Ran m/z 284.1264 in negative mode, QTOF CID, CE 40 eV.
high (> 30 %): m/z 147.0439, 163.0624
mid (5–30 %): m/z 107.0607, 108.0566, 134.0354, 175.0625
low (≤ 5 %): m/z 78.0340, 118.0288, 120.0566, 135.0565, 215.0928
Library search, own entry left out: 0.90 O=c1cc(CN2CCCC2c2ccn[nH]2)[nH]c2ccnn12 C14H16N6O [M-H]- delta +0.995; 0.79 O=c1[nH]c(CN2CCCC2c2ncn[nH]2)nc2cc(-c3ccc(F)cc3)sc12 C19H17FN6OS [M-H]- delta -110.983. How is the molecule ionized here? [M-H]-. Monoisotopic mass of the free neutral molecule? 285.1338. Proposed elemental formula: C13H15N7O. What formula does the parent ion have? C13H14N7O-. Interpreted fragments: 175.0625 C8H7N4O-; 163.0624 C7H7N4O-; 134.0354 C6H4N3O-; 108.0566 C5H6N3-; 107.0607 C6H7N2-. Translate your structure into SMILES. C1(c2ncn[nH]2)CCCN1Cc1cc(=O)n2nccc2[nH]1. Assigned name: 5-{[(2S)-2-(1H-1,2,4-triazol-5-yl)pyrrolidin-1-yl]methyl}-4H,7H-pyrazolo[1,5-a]pyrimidin-7-one.
